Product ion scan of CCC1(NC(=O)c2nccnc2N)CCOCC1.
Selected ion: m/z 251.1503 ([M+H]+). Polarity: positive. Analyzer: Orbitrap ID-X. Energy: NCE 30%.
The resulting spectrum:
Intense, > 30 %	139.061 [C5H7N4O+]; 140.045
Moderate, 5–30 %	69.069 [C5H9+]; 95.085 [C7H11+]; 112.050; 113.096 [C7H13O+]; 251.150 [C12H19N4O2+]
Faint, ≤ 5 %	55.054 [C4H7+]; 71.049 [C4H7O+]; 83.085 [C6H11+]; 94.040 [C4H4N3+]; 122.035 [C5H4N3O+]
